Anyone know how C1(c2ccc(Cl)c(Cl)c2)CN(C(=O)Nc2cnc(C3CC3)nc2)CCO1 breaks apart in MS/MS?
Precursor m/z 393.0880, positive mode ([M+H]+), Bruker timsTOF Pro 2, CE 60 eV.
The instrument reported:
79.0296	11
106.0402	16
107.0245	6
107.0607	16
122.0348	4
134.0352	70
152.0461	3
162.0664	100
